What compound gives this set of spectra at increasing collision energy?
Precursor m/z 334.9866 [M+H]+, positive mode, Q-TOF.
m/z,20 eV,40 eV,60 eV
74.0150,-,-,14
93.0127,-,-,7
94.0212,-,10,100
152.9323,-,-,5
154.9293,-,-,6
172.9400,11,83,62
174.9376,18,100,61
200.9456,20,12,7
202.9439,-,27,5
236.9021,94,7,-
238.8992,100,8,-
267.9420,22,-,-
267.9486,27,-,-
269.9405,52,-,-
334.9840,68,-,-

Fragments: 269.9405 C10H6BrFNS+, 267.9420 C10H7BrNOS+, 236.9021 C6H3BrFO2S+, 172.9400 C6H3BrF+, 94.0212 C6H3F+, 74.0150 C6H2+
Formula: C11H12BrFN2O2S
Name: 3-bromo-N-(1-cyanopropan-2-yl)-4-fluoro-N-methylbenzene-1-sulfonamide
Smiles: CC(CC#N)N(C)S(=O)(=O)c1ccc(F)c(Br)c1
